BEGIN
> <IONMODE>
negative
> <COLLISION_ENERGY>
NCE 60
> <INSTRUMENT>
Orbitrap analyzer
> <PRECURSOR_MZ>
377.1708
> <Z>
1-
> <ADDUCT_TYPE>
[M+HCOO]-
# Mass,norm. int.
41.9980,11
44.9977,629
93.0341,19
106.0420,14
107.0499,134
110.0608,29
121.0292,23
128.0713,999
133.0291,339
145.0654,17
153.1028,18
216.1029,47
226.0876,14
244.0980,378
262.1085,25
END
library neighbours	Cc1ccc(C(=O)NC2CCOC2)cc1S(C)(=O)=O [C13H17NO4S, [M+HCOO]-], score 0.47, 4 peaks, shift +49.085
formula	C18H24N2O4
smiles	O=C(Cc1cccc(O)c1)N1CCC(C(=O)N2CCOCC2)CC1
